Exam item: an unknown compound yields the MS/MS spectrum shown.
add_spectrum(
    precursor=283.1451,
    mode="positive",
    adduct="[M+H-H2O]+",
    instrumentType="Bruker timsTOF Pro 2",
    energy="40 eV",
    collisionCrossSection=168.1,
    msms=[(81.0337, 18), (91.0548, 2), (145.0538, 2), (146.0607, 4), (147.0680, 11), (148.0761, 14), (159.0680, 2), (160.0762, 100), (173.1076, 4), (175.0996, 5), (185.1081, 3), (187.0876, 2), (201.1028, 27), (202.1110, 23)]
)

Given [M+H-H2O]+, one obtains M = 283.1451 + 17.0033 = 300.1484 Da.
A 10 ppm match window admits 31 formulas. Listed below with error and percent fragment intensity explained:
C17H20N2O3 +3.3 ppm, 99%
C11H21N6O2P +6.8 ppm, 99%
C10H17FN8O2 +8.5 ppm, 99%
Tie-break: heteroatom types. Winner C17H20N2O3 (+3.3 ppm, RDBE 9); runner-up C11H21N6O2P needs more element kinds.
Taking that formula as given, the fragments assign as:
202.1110 C12H14N2O+, loss of C5H5O
201.1028 C12H13N2O+, loss of C5H6O
160.0762 C10H10NO+, loss of C7H9NO
148.0761 C9H10NO+, loss of C8H9NO
81.0337 C5H5O+, loss of C12H14N2O
Substructure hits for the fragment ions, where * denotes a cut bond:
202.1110 *c1ccccc1CC(=O)N1CCN(*)CC1
201.1028 *c1ccccc1CC(=O)N1CCN(*)CC1
148.0761 *CCN(CC*)Cc1ccco1
81.0337 *Cc1ccco1
Structure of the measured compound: 1-{4-[(furan-2-yl)methyl]piperazin-1-yl}-2-(2-hydroxyphenyl)ethan-1-one, C17H20N2O3, O=C(Cc1ccccc1O)N1CCN(Cc2ccco2)CC1.
